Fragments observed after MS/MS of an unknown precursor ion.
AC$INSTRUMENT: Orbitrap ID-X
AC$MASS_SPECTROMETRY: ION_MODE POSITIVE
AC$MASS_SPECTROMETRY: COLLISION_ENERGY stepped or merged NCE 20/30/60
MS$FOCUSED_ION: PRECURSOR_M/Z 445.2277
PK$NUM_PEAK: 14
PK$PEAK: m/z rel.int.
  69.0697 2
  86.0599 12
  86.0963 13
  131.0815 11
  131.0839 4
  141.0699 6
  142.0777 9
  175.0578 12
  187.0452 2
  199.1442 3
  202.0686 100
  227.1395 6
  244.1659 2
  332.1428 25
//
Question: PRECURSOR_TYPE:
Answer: [M+H]+
Question: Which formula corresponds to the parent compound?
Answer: C23H32N4O3S
Question: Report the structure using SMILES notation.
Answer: Cc1ncsc1-c1ccc(C(C)NC(=O)C2CC(O)CN2C(=O)C(N)C(C)(C)C)cc1
Question: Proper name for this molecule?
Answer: E3 ligase Ligand 1A
